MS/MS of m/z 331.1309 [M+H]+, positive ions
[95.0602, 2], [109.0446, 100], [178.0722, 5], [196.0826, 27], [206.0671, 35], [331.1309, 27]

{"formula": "C15H15FN6O2", "groups": "amide, benzene ring, pyrimidine, aryl fluoride", "smiles": "CCn1nnc2c(=O)n(CC(=O)NCc3ccc(F)cc3)cnc21", "instrument": "Orbitrap ID-X", "collision_energy": "30% (normalized)"}
